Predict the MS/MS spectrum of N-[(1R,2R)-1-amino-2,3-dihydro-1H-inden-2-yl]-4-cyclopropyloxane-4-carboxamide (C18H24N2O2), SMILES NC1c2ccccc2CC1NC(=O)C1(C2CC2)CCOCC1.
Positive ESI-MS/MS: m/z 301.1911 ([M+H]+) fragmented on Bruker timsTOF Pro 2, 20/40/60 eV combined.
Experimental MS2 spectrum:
77.0392:117[C6H5+] 79.0548:439[C6H7+] 81.0704:691[C6H9+] 83.0497:88[C5H7O+] 91.0547:152[C7H7+] 95.0858:214[C7H11+] 103.0546:66[C8H7+] 107.0858:152[C8H11+] 115.0547:77[C9H7+] 117.0577:48[C8H7N+] 125.0964:916[C8H13O+] 130.0656:63[C9H8N+] 132.0812:424[C9H10N+] 144.0814:56[C10H10N+] 254.1544:47[C17H20NO+] 284.1650:999[C18H22NO2+]
CCS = 176.9
